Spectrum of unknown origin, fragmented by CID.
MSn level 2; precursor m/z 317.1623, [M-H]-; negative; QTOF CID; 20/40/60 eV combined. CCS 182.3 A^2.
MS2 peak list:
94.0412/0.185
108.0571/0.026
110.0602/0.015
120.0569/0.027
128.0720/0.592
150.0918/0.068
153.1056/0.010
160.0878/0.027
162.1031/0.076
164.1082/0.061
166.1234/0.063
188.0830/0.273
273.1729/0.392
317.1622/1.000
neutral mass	318.1692
precursor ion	C16H21N4O3-
formula	C16H22N4O3
rdbe	8
groups	carboxylic acid, amide, aniline nitrogen, piperidine
name	(2R)-1-[1-(pyrazin-2-yl)piperidine-4-carbonyl]piperidine-2-carboxylic acid
smiles	O=C(O)C1CCCCN1C(=O)C1CCN(c2cnccn2)CC1
